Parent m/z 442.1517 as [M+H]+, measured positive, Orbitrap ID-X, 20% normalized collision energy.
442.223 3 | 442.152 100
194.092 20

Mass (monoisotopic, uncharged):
441.1448
Molecular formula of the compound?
C21H20FN5O5
Identify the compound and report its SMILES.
COc1cc2nc(NC(=O)CN3C(=O)NC(C)(c4ccc(F)cc4)C3=O)[nH]c2cc1OC
